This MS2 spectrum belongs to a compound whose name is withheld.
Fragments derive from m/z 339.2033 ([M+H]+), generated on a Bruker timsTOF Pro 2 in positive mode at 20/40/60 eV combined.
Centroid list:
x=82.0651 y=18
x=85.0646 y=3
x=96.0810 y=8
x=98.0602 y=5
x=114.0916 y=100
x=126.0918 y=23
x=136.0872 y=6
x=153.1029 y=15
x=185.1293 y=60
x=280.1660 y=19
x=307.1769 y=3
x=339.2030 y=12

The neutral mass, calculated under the [M+H]+ assumption, is 339.2033 - 1.0073 = 338.1960 Da.
Mass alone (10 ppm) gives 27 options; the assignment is C16H26N4O4, error +1.8 ppm, RDBE 6.
Product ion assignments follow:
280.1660 C14H22N3O3+, loss of C2H5NO
185.1293 C9H17N2O2+, loss of C7H10N2O2
153.1029 C8H13N2O+, loss of C8H14N2O3
136.0872 C7H10N3+, loss of C9H17NO4
126.0918 C7H12NO+, loss of C9H15N3O3
114.0916 C6H12NO+, loss of C10H15N3O3
98.0602 C5H8NO+, loss of C11H19N3O3
96.0810 C6H10N+, loss of C10H17N3O4
82.0651 C5H8N+, loss of C11H19N3O4
Which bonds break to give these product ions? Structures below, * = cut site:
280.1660 *C1(COC)CCCN1Cc1noc(C2CCOCC2)n1
185.1293 *CN1CCCC1(COC)C(=O)NC
153.1029 *CN1CCCC1(C*)C(=O)NC
126.0918 *CN1CCCC1(*)COC
Structure: C(c1noc(C2CCOCC2)n1)N1CCCC1(COC)C(=O)NC (C16H26N4O4).
